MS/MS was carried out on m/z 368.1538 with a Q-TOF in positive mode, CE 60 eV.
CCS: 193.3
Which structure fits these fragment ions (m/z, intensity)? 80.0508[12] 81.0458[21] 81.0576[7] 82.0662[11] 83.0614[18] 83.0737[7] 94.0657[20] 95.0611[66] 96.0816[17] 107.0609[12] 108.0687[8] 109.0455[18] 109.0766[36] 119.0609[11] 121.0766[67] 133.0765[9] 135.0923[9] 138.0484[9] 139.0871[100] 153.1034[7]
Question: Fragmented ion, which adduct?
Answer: [M+H]+
Question: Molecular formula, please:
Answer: C18H23ClFN3O2
Question: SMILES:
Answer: C1CN(CCOc2ccc(Cl)c(F)c2)CCC1c1ccnn1CCO
Question: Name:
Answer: 2-(5-{1-[2-(4-chloro-3-fluorophenoxy)ethyl]piperidin-4-yl}-1H-pyrazol-1-yl)ethan-1-ol
